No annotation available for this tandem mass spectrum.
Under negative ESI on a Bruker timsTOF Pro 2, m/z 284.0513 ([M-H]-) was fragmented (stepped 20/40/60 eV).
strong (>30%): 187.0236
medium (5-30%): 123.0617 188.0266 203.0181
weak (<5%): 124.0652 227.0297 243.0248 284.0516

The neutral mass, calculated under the [M-H]- assumption, is 284.0513 + 1.0073 = 285.0586 Da.
Accurate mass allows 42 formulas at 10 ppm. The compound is C11H12FN3O3S (+0.8 ppm, 7 rings plus double bonds).
Identify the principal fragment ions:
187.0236 C8H8FO2S-, loss of C3H3N3O
123.0617 C8H8F-, loss of C3H3N3O3S
Bond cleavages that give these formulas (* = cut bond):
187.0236 *S(=O)(=O)c1cc(C)c(F)c(C)c1
123.0617 *c1cc(C)c(F)c(C)c1
The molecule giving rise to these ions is Cc1cc(S(=O)(=O)Nc2nonc2C)cc(C)c1F (C11H12FN3O3S).
